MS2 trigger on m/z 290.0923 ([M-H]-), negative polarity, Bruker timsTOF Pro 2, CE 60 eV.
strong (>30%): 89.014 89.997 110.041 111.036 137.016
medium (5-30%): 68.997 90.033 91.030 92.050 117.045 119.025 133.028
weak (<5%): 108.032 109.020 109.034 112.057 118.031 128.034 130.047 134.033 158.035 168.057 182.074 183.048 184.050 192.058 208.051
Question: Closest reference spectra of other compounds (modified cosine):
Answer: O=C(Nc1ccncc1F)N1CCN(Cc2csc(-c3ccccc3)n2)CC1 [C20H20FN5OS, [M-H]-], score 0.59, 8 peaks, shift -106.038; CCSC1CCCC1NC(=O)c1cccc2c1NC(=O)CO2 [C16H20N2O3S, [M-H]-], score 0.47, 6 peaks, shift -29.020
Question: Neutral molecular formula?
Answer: C12H13F4N3O
Question: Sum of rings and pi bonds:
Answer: 6
Question: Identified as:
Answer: N-(3-fluoropyridin-4-yl)-4-(trifluoromethyl)piperidine-1-carboxamide
Question: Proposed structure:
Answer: O=C(Nc1ccncc1F)N1CCC(C(F)(F)F)CC1
